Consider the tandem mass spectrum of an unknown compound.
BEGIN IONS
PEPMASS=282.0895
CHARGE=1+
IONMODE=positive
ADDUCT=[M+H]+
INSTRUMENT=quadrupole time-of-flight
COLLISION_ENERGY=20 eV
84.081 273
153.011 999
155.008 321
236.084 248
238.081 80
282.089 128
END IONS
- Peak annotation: 236.084 C13H15ClNO+; 153.011 C8H6ClO+; 84.081 C5H10N+
- m/z 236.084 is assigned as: C13H15ClNO+
- MolecularFormula: C14H16ClNO3
- Functional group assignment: carboxylic acid; amide; benzene ring; pyrrolidine; aryl chloride
- Canonical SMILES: Cc1ccc(C(=O)N2CCCC2(C)C(=O)O)cc1Cl
